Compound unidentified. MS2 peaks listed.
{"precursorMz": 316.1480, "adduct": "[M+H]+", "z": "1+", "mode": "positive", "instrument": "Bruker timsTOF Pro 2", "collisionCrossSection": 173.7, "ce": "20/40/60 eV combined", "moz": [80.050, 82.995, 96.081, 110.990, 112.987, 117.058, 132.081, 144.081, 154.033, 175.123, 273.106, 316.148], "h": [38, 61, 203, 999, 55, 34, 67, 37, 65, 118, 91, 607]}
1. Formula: C17H21N3OS
2. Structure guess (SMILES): CN(CC1CCN(C)C1c1cccnc1)C(=O)c1ccsc1
